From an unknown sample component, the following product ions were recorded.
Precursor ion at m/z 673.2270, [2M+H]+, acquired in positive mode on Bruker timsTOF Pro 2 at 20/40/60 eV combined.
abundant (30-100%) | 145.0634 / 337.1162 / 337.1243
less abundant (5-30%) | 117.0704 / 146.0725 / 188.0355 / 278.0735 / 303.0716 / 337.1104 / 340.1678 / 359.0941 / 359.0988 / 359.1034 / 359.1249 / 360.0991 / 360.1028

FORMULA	C19H16N2O4
GROUPS	amide, benzene ring, furan, alkyne
SMILES	C#CCOc1ccccc1CN(C)C(=O)c1ncoc1-c1ccco1
